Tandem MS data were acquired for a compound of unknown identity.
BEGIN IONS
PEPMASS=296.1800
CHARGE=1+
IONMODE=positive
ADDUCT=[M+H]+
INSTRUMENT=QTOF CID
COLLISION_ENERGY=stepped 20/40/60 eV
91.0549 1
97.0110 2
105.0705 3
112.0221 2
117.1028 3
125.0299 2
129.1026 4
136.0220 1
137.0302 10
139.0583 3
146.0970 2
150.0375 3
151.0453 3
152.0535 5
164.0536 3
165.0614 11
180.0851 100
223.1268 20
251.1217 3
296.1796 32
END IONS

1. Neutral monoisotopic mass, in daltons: 295.1718
2. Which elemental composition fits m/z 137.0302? C7H7NS+
3. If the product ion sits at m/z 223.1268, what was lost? C3H7NO
4. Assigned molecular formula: C15H25N3OS
5. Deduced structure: C1Cc2nc(CN(C)CC(=O)N(C)C)sc2CC1(C)C
6. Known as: 2-{[(6,6-dimethyl-4,5,6,7-tetrahydro-1,3-benzothiazol-2-yl)methyl](methyl)amino}-N,N-dimethylacetamide
